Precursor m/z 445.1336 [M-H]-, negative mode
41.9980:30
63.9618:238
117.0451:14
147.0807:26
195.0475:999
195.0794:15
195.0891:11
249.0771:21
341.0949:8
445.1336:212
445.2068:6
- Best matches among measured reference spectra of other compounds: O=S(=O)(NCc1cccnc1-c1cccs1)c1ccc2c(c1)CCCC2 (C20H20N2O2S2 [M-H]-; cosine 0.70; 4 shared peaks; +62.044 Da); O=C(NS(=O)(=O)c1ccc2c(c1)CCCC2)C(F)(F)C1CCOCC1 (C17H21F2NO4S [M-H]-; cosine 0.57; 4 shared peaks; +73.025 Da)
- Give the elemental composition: C24H22N4O3S
- Label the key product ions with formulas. 63.9618 O2S-
- Candidate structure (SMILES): O=S(=O)(Nc1ccccc1Cc1nc(-c2cccnc2)no1)c1ccc2c(c1)CCCC2
- MS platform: Orbitrap ID-X
- Which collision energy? stepped or merged NCE 20/30/60
